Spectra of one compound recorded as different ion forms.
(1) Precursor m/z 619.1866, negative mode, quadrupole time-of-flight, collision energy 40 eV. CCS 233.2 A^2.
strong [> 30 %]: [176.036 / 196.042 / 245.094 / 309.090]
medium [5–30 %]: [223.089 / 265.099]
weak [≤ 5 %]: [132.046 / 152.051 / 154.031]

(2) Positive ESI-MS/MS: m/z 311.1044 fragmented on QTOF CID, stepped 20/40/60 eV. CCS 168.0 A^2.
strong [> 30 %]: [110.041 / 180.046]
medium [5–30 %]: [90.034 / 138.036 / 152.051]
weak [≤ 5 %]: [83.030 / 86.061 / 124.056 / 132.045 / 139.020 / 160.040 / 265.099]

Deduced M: 310.0969 from 619.1866 as [2M-H]-; 310.0971 from 311.1044 as [M+H]+.
Formula: C14H15FN2O5
Fragments: from the [M+H]+ precursor, 180.046 C9H7FNO2+; 152.051 C8H7FNO+; 138.036 C7H5FNO+; 110.041 C6H5FN+
Smiles: CC(=O)Nc1cc(C(=O)N2CCOCC2C(=O)O)ccc1F
